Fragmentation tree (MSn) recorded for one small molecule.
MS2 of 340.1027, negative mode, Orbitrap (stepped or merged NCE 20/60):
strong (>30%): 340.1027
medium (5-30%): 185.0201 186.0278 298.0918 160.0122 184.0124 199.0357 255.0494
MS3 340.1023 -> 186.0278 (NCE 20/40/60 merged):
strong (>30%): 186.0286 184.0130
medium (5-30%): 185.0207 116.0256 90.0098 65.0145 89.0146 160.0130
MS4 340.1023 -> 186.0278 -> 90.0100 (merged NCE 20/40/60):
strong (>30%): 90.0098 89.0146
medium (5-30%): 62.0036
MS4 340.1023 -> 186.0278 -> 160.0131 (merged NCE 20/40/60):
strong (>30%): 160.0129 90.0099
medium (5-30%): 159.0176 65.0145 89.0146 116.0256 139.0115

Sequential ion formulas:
C14H13F3N5O2- -(C7H10N2O2)-> C7H3F3N3- -(C2H2)-> C5HF3N3-
adduct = [M-H]-
formula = C14H14F3N5O2
smiles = CC(=O)N1CCN(C(=O)c2cncc3[nH]c(C(F)(F)F)nc23)CC1
